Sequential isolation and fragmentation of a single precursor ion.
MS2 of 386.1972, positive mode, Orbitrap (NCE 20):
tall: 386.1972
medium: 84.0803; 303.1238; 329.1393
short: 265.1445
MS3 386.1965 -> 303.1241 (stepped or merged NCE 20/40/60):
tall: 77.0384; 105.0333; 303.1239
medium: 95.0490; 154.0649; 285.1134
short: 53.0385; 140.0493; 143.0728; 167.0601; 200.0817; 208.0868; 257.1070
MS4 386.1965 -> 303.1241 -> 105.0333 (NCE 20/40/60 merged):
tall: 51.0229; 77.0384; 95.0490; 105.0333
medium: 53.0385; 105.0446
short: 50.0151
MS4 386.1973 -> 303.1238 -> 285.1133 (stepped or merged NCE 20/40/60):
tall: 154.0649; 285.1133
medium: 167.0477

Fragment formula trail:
C23H24N5O+ -(C5H9N)-> C18H15N4O+ -(H2O)-> C18H13N4+
ADDUCT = [M+H]+
FORMULA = C23H23N5O
SMILES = c1(-c2nc(-c3cc4cc(C)ccc4nc3N3CCN(C)CC3)no2)ccccc1
NAME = 6-methyl-2-(4-methylpiperazin-1-yl)-3-(5-phenyl-1,2,4-oxadiazol-3-yl)quinoline
